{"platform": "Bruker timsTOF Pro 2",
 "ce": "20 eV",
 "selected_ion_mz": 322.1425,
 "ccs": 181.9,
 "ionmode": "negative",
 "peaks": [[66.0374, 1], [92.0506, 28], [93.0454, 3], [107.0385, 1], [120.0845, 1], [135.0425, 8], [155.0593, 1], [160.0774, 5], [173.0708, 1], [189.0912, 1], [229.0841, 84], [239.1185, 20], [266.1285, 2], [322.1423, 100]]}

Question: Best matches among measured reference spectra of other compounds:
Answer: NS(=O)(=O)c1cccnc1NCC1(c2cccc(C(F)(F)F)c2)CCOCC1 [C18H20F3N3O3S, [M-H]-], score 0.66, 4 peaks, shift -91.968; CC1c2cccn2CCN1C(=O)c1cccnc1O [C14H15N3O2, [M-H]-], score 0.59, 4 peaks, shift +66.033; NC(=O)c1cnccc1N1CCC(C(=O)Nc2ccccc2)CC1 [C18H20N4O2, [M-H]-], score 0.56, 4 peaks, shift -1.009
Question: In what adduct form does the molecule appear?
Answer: [M-H]-
Question: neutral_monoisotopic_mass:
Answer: 323.1495
Question: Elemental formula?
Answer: C16H17N7O
Question: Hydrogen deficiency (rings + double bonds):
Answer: 12
Question: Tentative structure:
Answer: O=C(Nc1ccccc1)C1CCCN(c2ccc3nnnn3n2)C1
